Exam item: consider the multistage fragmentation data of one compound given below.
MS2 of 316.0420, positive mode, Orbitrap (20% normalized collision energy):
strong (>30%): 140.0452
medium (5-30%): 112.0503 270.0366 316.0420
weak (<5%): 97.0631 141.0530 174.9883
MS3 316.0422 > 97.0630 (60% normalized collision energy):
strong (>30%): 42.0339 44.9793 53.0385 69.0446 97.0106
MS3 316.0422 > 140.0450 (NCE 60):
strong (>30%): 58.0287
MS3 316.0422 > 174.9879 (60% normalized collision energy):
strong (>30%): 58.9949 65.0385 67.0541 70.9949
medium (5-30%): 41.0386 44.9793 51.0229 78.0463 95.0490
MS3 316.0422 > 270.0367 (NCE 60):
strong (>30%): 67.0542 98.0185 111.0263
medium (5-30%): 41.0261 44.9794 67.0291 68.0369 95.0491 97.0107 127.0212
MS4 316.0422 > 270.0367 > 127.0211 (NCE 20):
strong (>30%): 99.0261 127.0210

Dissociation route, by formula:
C11H14N3O4S2+ -(C7H7O4S2)-> C4H7N3+
C11H14N3O4S2+ -(C6H8O2S2)-> C5H6N3O2+
C11H14N3O4S2+ -(C5H7N3O2)-> C6H7O2S2+
C11H14N3O4S2+ -(CH2O2)-> C10H12N3O2S2+
{"adduct": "[M+H]+", "formula": "C11H13N3O4S2", "smiles": "Cc1cc(S(=O)(=O)Nc2cnn(CC(=O)O)c2)c(C)s1"}
